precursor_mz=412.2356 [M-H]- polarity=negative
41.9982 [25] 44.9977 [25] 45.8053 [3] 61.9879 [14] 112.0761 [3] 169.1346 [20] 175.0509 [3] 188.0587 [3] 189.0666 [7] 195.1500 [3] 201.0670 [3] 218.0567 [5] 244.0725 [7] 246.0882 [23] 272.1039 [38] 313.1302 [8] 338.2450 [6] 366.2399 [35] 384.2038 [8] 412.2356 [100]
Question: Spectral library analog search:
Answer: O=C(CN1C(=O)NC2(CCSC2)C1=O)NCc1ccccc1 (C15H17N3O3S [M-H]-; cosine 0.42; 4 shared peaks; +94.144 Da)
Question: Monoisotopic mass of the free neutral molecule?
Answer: 413.2427
Question: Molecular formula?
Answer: C22H31N5O3
Question: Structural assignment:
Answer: CCn1c(=O)[nH]c2cc(C(=O)N(C)C3CCN(C4CCN(C)CC4)C3)ccc2c1=O
Question: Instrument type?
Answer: Orbitrap ID-X, MSn scans merged into one pseudo-MS2
Question: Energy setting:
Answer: NCE 20/40/60 merged
